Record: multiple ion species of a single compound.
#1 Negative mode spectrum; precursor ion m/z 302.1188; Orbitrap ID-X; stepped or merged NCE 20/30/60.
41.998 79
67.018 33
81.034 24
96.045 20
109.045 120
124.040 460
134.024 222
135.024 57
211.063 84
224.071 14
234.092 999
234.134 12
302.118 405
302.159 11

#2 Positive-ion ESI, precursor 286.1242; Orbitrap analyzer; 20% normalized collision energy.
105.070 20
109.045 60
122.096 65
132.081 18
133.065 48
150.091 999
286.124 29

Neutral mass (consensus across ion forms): 303.1261 from 302.1188 as [M-H]-; 303.1275 from 286.1242 as [M+H-H2O]+
{"formula": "C17H18FNO3", "fragments": "from the [M-H]- precursor, 134.024 C7H4NO2-; 124.040 C6H6NO2-; 109.045 C7H6F-; 67.018 C4H3O-; 41.998 CNO-", "smiles": "O=C(Cc1ccc(F)cc1)NCC(O)(c1ccco1)C1CC1"}
